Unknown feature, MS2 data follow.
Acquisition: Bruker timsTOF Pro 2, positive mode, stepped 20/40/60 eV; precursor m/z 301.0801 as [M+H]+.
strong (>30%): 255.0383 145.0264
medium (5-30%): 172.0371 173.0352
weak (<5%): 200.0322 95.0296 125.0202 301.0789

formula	C13H11F3N2O3
name	ethyl 4-hydroxy-1-[3-(trifluoromethyl)phenyl]-1H-pyrazole-3-carboxylate
smiles	CCOC(=O)c1nn(-c2cccc(C(F)(F)F)c2)cc1O
